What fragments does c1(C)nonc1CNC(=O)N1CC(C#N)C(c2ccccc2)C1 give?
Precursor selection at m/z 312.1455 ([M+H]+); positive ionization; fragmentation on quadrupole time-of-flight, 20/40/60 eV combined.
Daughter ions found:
91.055	58
105.034	115
115.055	310
127.055	132
128.063	318
129.071	647
143.074	139
156.082	436
170.061	77
173.108	303
199.088	999
312.146	84
